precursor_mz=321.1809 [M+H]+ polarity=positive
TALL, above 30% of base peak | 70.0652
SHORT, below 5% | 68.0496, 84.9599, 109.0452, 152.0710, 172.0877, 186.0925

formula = C17H24N2O4
precursor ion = C17H25N2O4+
diagnostic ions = 70.0652 = pyrrolinium (proline/pyrrolidine immonium)
smiles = COc1ccc(NC(=O)C2CCCN2C(=O)OC(C)(C)C)cc1
instrument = Orbitrap ID-X
collision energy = NCE 60
